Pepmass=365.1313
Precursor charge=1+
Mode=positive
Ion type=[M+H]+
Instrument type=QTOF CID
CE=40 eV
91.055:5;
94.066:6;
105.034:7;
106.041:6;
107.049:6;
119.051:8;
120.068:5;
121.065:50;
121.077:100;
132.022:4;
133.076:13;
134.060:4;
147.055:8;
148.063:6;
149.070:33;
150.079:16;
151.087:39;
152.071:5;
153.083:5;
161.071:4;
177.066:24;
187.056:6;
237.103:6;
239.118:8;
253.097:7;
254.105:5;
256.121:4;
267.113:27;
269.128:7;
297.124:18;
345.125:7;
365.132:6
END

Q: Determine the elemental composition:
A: C18H18F2N2O4
Q: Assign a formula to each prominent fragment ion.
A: 267.113 C16H15N2O2+; 177.066 C9H9N2O2+; 151.087 C8H11N2O+; 150.079 C8H10N2O+; 149.070 C8H9N2O+; 133.076 C8H9N2+; 121.077 C7H9N2+; 121.065 C8H9O+
Q: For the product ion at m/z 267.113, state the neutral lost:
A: C2H4F2O2
Q: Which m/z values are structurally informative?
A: 121.065 = methoxybenzyl
Q: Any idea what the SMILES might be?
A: COc1ccc(CC(=O)Nc2cnc3c(c2)COCC3)cc1OC(F)F
